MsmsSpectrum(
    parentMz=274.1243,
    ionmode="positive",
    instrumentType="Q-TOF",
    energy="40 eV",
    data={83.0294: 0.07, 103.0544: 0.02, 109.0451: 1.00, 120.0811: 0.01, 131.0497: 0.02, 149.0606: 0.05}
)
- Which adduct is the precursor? [M+H]+
- Formula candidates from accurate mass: C16H16FNO2 (+1.9 ppm), C8H15N7O4 (-5.6 ppm), C9H13F2N7O (+7.5 ppm); 21 CHNOPSFCl formulas within 10 ppm
- Best-fit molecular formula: C16H16FNO2
- In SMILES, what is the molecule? Cc1ccc(C(=O)NCc2ccc(F)cc2)cc1CO
